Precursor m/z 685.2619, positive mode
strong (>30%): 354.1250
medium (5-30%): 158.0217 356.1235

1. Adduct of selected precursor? [2M+Na]+
2. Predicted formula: C17H21N3O2S
3. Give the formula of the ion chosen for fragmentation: C34H42N6NaO4S2+
4. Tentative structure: Cc1nc(C2CCCN(C(=O)Cn3ccccc3=O)C2)sc1C
5. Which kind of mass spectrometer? Bruker timsTOF Pro 2
6. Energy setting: stepped 20/40/60 eV
7. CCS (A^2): 249.9
